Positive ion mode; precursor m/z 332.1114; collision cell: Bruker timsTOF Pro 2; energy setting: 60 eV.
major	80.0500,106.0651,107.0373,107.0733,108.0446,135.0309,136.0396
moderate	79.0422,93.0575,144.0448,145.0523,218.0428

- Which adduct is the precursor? [M+H]+
- Neutral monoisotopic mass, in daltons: 331.1031
- Provide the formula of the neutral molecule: C15H16F3NO4
- Identify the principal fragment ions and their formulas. 144.0448 C9H6NO+, 136.0396 C7H6NO2+, 107.0733 C7H9N+, 106.0651 C7H8N+, 80.0500 C5H6N+, 79.0422 C5H5N+
- Substructure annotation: ester, amide, methoxy, benzene ring, trifluoromethyl
- Report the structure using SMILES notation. COC(=O)c1ccc(NC(=O)C2CCC2)c(OCC(F)(F)F)c1
